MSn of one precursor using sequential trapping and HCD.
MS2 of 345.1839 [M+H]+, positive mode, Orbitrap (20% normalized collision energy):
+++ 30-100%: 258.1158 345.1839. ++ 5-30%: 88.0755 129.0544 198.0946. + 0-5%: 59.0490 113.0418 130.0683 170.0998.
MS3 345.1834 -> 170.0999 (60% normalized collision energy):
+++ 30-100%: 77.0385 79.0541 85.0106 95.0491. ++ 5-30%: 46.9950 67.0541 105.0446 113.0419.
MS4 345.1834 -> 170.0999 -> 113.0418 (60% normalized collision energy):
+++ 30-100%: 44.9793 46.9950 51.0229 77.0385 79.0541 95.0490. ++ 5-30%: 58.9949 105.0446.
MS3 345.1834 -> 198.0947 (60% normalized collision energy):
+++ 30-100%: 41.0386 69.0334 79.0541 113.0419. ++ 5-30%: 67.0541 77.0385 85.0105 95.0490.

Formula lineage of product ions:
C16H29N2O4S+ -(C7H13NO4)-> C9H16NS+ -(C3H7N)-> C6H9S+
C16H29N2O4S+ -(C6H13NO3)-> C10H16NOS+
{"formula": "C16H28N2O4S", "smiles": "CC(=O)OC(C)(C)C(=O)NCC1(N2CCOCC2)CCSCC1"}
